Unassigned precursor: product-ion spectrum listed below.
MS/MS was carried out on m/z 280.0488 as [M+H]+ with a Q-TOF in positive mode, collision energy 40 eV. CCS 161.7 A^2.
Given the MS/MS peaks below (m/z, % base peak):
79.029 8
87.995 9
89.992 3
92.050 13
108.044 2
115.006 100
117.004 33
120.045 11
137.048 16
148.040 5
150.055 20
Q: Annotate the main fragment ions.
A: 150.055 C8H8NO2+, 120.045 C7H6NO+, 115.006 C4H4ClN2+, 92.050 C6H6N+, 79.029 C4H3N2+
Q: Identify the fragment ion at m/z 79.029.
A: C4H3N2+
Q: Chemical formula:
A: C12H10ClN3O3
Q: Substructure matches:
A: amide; benzene ring; pyrazole; aryl chloride
Q: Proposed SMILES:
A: O=C(Cn1cc(Cl)cn1)Nc1ccc2c(c1)OCO2
Q: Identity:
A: N-(1,3-dioxaindan-5-yl)-2-(4-chloro-1H-pyrazol-1-yl)acetamide
